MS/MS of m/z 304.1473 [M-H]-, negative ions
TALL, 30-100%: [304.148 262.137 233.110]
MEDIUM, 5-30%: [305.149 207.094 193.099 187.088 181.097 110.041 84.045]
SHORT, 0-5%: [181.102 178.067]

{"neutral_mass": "305.1540", "candidate_formulas": "C17H24NO2P (+0.4 ppm), C16H20FN3O2 (+2.0 ppm), C9H17F2N9O (+7.1 ppm); 20 CHNOPSFCl formulas within 10 ppm", "formula": "C16H20FN3O2", "fragments": "262.137 C14H17FN3O-, 233.110 C13H14FN2O-, 207.094 C11H12FN2O-, 193.099 C10H13N2O2-, 187.088 C11H11N2O-, 181.097 C9H13N2O2-, 110.041 C6H5FN-, 84.045 C4H6NO-", "groups": "amide, aniline nitrogen, benzene ring, pyrrolidine, aryl fluoride", "smiles": "CC(=O)N1CC(NC(=O)C2CCN(c3ccccc3F)C2)C1", "instrument": "Bruker timsTOF Pro 2", "collision_energy": "20 eV", "ccs": "178.4"}
